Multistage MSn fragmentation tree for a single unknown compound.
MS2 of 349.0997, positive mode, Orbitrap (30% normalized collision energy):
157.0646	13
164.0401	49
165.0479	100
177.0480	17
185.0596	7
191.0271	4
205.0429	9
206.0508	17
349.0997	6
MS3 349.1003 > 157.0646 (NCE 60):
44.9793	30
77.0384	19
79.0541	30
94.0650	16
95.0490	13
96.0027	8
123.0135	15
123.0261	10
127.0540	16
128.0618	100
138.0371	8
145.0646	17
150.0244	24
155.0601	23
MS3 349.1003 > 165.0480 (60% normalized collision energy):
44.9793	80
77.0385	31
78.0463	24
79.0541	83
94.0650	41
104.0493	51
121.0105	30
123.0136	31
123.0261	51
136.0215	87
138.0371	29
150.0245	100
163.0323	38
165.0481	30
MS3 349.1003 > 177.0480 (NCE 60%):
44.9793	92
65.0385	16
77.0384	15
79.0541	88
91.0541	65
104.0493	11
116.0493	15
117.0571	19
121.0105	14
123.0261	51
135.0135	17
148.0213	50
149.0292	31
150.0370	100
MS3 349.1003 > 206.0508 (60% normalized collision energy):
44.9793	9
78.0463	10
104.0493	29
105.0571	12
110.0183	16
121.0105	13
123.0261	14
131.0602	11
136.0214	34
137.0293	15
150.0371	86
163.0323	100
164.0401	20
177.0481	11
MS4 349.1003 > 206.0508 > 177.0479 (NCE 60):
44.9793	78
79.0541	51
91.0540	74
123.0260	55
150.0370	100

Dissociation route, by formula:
C20H17N2O2S+ -(C9H8N2OS)-> C11H9O+
C20H17N2O2S+ -(C12H8O2)-> C8H9N2S+
C20H17N2O2S+ -(C11H8O2)-> C9H9N2S+
C20H17N2O2S+ -(C10H7O)-> C10H10N2OS+ -(CHO)-> C9H9N2S+
What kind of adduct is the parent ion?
[M+H]+
Formula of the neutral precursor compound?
C20H16N2O2S
Deduced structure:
Cc1ccc2nc(NC(=O)COc3cccc4ccccc34)sc2c1
